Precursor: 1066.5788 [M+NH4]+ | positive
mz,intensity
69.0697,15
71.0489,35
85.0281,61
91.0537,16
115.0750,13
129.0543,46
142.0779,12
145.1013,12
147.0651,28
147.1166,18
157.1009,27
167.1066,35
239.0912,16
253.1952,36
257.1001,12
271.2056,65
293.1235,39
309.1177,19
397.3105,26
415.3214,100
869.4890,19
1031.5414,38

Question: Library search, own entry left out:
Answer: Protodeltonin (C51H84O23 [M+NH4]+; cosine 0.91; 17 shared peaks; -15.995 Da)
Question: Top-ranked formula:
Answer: C51H84O22
Question: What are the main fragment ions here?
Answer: 1031.5414 C51H83O21+; 293.1235 C12H21O8+; 129.0543 C6H9O3+; 85.0281 C4H5O2+; 71.0489 C4H7O+
Question: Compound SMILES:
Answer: CC(CCC1(O)OC2CC3C4CC=C5CC(OC6OC(CO)C(OC7OC(C)C(O)C(O)C7O)C(O)C6OC6OC(C)C(O)C(O)C6O)CCC5(C)C4CCC3(C)C2C1C)COC1OC(CO)C(O)C(O)C1O
Question: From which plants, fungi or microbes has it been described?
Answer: Tribulus terrestris, Trigonella foenum-graecum, Asparagus officinalis, among others
Question: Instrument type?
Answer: Orbitrap ID-X, MSn scans merged into one pseudo-MS2
Question: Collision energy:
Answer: NCE 15/20/40/60 merged
